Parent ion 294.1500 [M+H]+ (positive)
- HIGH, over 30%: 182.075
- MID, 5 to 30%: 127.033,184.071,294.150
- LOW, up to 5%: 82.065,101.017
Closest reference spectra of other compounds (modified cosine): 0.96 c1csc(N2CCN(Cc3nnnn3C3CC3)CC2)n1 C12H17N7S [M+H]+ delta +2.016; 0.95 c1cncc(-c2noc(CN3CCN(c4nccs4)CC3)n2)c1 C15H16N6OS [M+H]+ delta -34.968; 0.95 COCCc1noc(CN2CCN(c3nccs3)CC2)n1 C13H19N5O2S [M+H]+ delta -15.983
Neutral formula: C12H19N7S
Annotate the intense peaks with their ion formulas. 182.075 C8H12N3S+; 127.033 C5H7N2S+; 82.065 C5H8N+
Identify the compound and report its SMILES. n1nc(CN2CCN(c3nccs3)CC2)n(CCC)n1
Which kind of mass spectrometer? Bruker timsTOF Pro 2
Collision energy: 20 eV
CCS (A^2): 164.5
